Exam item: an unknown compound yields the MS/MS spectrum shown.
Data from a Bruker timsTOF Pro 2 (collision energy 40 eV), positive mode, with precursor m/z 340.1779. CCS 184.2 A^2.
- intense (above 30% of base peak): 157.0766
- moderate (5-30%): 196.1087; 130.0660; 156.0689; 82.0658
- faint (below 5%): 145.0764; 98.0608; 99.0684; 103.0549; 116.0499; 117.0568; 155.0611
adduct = [M+H]+
formula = C18H21N5O2
smiles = c1(CN2CC(O)C(Oc3cnn(C)c3)C2)nccn1-c1ccccc1
name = (3R,4R)-4-[(1-methyl-1H-pyrazol-4-yl)oxy]-1-[(1-phenyl-1H-imidazol-2-yl)methyl]pyrrolidin-3-ol
